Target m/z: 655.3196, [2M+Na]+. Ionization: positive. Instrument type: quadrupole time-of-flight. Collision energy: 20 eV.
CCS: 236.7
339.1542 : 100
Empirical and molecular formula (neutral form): C15H20N6O2. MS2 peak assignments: 339.1542 C15H20N6NaO2+.
